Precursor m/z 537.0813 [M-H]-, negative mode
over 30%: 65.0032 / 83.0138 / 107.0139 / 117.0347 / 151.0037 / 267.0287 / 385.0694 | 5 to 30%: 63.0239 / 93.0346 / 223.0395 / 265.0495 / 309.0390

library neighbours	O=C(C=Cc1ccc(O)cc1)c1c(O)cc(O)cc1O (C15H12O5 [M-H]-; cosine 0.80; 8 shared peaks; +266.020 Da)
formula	C30H18O10
fragments	385.0694 C23H13O6-; 267.0287 C15H7O5-; 151.0037 C7H3O4-; 93.0346 C6H5O-; 63.0239 C5H3-
rdbe	22
class	Phenylpropanoids and polyketides > Flavonoids > Biflavonoids and polyflavonoids
np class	Shikimates and Phenylpropanoids > Flavonoids > Flavones
smiles	O=c1c(-c2c(O)cc(O)c3c(=O)cc(-c4ccc(O)cc4)oc23)c(-c2ccc(O)cc2)oc2cc(O)cc(O)c12
name	3,8'-Biapigenin
main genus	Hypericum
instrument	Orbitrap ID-X
collision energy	60% (normalized)
